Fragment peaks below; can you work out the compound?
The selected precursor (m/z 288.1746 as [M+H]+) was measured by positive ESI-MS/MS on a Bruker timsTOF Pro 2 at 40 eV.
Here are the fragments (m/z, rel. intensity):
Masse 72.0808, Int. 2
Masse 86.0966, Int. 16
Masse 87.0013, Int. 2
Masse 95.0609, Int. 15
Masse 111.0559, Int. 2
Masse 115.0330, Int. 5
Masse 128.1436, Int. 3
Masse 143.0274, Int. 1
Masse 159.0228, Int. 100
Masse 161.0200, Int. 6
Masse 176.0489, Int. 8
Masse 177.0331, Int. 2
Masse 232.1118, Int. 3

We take [M+H]+, so the intact neutral weighs 288.1746 - 1.0073 = 287.1673 Da.
Candidates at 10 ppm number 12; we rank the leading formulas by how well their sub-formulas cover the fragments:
C13H25N3O2S +2.0 ppm, 95%
C11H19F2N7 +1.1 ppm, 91%
C21H21N -0.3 ppm, 81%
Alternative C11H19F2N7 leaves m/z 115.0330 unexplained; C13H25N3O2S annotates it as C4H7N2S+.
Most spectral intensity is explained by C13H25N3O2S; it sits at +2.0 ppm with RDBE 3.
Peak-by-peak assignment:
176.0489 C5H10N3O2S+, loss of C8H16
115.0330 C4H7N2S+, loss of C9H19NO2
95.0609 C5H7N2+, loss of C8H19NO2S
86.0966 C5H12N+, loss of C8H14N2O2S
Best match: CCn1cnc(S(=O)(=O)N(CC(C)C)CC(C)C)c1 [C13H25N3O2S]
